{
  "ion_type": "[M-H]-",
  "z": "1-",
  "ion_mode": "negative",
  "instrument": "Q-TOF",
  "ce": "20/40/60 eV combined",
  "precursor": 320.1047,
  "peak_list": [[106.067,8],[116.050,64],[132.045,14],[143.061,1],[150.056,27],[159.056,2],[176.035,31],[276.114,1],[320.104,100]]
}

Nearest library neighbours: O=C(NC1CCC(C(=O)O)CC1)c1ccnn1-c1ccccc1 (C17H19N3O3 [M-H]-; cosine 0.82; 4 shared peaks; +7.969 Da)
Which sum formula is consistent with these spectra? C18H15N3O3
Main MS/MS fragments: 176.035 C9H6NO3-, 150.056 C8H8NO2-, 116.050 C8H6N-
How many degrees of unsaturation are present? 13
Compound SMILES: Cc1ccc(C(=O)O)cc1NC(=O)c1ccccc1-n1cccn1
